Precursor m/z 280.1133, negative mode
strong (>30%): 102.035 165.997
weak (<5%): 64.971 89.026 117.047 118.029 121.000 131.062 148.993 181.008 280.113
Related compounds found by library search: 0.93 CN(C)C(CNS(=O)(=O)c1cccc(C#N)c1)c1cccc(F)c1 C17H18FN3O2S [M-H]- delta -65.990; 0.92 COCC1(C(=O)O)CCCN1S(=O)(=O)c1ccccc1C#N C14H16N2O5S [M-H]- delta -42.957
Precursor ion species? [M-H]-
Candidate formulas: C13H19N3O2S (+2.8 ppm), C10H17F6NO (-3.0 ppm), C18H16FNO (-3.6 ppm); 20 CHNOPSFCl formulas within 10 ppm
Molecular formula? C13H19N3O2S
2D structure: CCC(N)(CC)CNS(=O)(=O)c1cccc(C#N)c1
Which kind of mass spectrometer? Bruker timsTOF Pro 2
Energy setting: 40 eV
Collision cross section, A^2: 166.4
